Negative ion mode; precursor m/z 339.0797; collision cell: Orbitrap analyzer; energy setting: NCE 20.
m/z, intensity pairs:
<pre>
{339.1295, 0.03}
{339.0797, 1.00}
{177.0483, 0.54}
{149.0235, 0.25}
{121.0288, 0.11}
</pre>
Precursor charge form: [M-H]-
Formula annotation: C18H16N2O3S
Proposed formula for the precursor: C18H15N2O3S-
Product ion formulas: 177.0483 C9H9N2S-; 149.0235 C8H5O3-; 121.0288 C7H5O2-
Can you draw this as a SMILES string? CCc1cccc2sc(NC(=O)C3COc4ccccc4O3)nc12
